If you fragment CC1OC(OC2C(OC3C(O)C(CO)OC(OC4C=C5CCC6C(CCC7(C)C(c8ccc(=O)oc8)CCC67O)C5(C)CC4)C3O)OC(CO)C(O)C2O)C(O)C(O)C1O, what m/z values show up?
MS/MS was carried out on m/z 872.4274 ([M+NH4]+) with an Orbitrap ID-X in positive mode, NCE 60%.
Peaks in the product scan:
- abundant (> 30 %): 79.0540 [C6H7+], 81.0696 [C6H9+], 85.0281 [C4H5O2+], 91.0541 [C7H7+], 93.0696 [C7H9+], 105.0696 [C8H9+], 133.1012 [C10H13+], 175.1485 [C13H19+]
